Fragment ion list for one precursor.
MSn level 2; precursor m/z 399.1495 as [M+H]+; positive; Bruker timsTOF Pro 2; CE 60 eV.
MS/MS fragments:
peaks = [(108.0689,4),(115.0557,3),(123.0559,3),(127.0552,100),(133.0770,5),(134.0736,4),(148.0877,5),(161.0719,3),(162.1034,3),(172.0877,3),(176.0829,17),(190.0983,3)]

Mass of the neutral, [M+H]+ basis: 399.1495 - 1.0073 = 398.1422 Da
Taking C20H22N4O3S from the 145 candidates at 10 ppm (+2.4 ppm error, RDBE 12).
The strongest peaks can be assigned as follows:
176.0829 C9H10N3O+, loss of C11H13NO2S
172.0877 C10H10N3+, loss of C10H13NO3S
161.0719 C9H9N2O+, loss of C11H14N2O2S
148.0877 C8H10N3+, loss of C12H13NO3S
133.0770 C8H9N2+, loss of C12H14N2O3S
127.0552 C10H7+, loss of C10H16N4O3S
108.0689 C6H8N2+, loss of C14H15N2O3S
Possible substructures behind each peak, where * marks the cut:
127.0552 *c1cccc2ccccc12
On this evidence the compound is 1-methyl-3-[1-(naphthalene-1-sulfonyl)piperidin-3-yl]-1H-pyrazole-4-carboxamide (C20H22N4O3S), SMILES Cn1cc(C(N)=O)c(C2CCCN(S(=O)(=O)c3cccc4ccccc34)C2)n1.
